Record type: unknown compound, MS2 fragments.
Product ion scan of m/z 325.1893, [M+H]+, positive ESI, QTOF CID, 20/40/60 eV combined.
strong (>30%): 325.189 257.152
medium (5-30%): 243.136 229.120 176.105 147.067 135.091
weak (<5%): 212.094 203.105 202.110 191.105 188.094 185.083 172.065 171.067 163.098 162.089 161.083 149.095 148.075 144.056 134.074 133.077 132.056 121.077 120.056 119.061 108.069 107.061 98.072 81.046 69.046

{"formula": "C16H20N8", "name": "1-{6-[2-(1H-imidazol-2-yl)piperidin-1-yl]pyrimidin-4-yl}-3-methyl-1H-pyrazol-5-amine", "smiles": "Cc1cc(N)n(-c2cc(N3CCCCC3c3ncc[nH]3)ncn2)n1"}
